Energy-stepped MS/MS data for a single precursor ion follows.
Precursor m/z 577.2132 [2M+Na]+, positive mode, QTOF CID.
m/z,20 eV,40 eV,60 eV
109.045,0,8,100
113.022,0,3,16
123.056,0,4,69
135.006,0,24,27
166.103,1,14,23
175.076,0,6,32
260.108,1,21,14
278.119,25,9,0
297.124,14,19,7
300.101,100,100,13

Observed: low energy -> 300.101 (C15H16FNNaO3+) base peak; high energy -> 109.045 (C7H6F+) base peak.
Question: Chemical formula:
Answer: C15H16FNO3
Question: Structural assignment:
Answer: O=C(O)C1CC1C(=O)N(Cc1cccc(F)c1)C1CC1
